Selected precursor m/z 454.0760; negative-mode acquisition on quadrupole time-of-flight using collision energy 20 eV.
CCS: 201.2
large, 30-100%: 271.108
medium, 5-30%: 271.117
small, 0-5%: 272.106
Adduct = [M-H]-
Neutral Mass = 455.0845
Formula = C22H22BrN3O3
Precursor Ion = C22H21BrN3O3-
Smiles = CC(NC(=O)C1CC(=O)N(c2ccccc2Br)C1)c1ccc2c(c1)CCC(=O)N2
Name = 1-(2-bromophenyl)-5-oxo-N-[1-(2-oxo-1,2,3,4-tetrahydroquinolin-6-yl)ethyl]pyrrolidine-3-carboxamide
